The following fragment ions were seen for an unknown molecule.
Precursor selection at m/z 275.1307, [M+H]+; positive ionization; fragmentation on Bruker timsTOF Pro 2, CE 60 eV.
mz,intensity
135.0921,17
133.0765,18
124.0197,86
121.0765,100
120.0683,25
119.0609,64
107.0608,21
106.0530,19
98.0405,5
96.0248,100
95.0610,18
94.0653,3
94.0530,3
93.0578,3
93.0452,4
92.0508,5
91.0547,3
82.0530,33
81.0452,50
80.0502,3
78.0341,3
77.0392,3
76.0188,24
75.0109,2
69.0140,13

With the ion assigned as [M+H]+, the free molecule has mass 275.1307 - 1.0073 = 274.1234.
Accurate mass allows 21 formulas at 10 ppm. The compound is C14H15FN4O (+1.6 ppm, 9 rings plus double bonds).
Observed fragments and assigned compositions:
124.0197 C6H3FNO+, loss of C8H13N3
121.0765 C7H9N2+, loss of C7H7FN2O
120.0683 C7H8N2+, loss of C7H8FN2O
119.0609 C7H7N2+, loss of C7H9FN2O
107.0608 C6H7N2+, loss of C8H9FN2O
106.0530 C6H6N2+, loss of C8H10FN2O
96.0248 C5H3FN+, loss of C9H13N3O
82.0530 C4H6N2+, loss of C10H10FN2O
81.0452 C4H5N2+, loss of C10H11FN2O
The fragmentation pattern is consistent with C1CC(CNC(=O)c2ccncc2F)Cn2ccnc21, formula C14H15FN4O.
